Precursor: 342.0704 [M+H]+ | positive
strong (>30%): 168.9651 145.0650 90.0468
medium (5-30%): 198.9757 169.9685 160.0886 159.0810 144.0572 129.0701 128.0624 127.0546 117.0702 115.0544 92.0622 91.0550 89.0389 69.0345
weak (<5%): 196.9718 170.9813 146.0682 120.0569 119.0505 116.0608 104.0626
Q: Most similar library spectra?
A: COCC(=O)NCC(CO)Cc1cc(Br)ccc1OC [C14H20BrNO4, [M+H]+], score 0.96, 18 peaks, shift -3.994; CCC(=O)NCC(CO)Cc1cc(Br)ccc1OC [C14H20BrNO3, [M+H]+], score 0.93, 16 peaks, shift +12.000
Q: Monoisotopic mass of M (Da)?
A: 341.0627
Q: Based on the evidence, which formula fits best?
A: C15H20BrNO3
Q: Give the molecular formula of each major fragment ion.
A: 168.9651 C7H6Br+; 160.0886 C11H12O+; 159.0810 C11H11O+; 145.0650 C10H9O+; 117.0702 C9H9+; 115.0544 C9H7+; 90.0468 C7H6+; 89.0389 C7H5+
Q: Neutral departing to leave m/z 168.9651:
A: C8H15NO3
Q: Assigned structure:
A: COc1ccc(Br)cc1CC(CO)CNC(=O)C1CC1
Q: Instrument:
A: Bruker timsTOF Pro 2
Q: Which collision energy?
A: 60 eV
Q: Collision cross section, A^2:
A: 170.1
